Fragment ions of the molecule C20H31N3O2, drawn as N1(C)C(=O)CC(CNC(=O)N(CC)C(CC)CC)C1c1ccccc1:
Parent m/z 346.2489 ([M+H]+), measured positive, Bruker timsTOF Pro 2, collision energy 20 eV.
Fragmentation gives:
LARGE (over 30%): m/z 142.1235
MEDIUM (5 to 30%): m/z 71.0858	72.0446	176.1073	205.1341	276.1712	346.2489
SMALL (up to 5%): m/z 116.1440	231.1128
CCS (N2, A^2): 186.7
